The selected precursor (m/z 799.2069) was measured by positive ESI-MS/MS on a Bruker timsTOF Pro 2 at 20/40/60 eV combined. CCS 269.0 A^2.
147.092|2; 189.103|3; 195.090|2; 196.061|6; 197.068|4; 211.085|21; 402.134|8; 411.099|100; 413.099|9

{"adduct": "[2M+Na]+", "formula": "C19H20N2O5S", "fragments": "211.085 C11H12N2NaO+; 197.068 C10H10N2NaO+", "smiles": "COC(=O)c1ccc(S(=O)(=O)N2CCCc3cccc(NC(C)=O)c32)cc1", "name": "methyl 4-[(8-acetamido-1,2,3,4-tetrahydroquinolin-1-yl)sulfonyl]benzoate"}
